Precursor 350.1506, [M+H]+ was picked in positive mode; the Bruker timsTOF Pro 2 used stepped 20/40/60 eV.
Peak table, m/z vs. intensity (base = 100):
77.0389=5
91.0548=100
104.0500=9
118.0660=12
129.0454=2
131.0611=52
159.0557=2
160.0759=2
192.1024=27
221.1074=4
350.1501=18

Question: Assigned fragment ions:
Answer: 192.1024 C11H14NO2+, 131.0611 C8H7N2+, 91.0548 C7H7+
Question: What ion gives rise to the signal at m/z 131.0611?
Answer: C8H7N2+
Question: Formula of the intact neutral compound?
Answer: C20H19N3O3
Question: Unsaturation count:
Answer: 13
Question: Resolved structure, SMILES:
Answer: COC(=O)CCN(Cc1ccccc1)C(=O)c1cnc2ccccc2n1
